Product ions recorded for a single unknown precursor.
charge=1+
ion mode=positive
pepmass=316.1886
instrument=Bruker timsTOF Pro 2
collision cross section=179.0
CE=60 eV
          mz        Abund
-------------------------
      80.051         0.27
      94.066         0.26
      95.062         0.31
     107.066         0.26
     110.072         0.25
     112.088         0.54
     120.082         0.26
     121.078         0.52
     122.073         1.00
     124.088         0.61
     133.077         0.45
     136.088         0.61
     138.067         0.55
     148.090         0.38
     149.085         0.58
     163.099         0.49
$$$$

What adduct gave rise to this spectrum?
[M+H]+
Uncharged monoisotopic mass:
315.1808
Formula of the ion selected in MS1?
C15H22N7O+
For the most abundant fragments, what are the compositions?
136.088 C7H10N3+, 124.088 C6H10N3+, 122.073 C6H8N3+
What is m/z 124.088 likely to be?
C6H10N3+
Name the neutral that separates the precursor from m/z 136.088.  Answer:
C8H12N4O
Write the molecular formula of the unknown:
C15H21N7O
What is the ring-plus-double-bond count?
9
Structural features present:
amide; tertiary amine; pyrazole
Output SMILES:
c1(C2CC2)nnc2n1CCN(CC(=O)Nc1cc(C)nn1C)C2
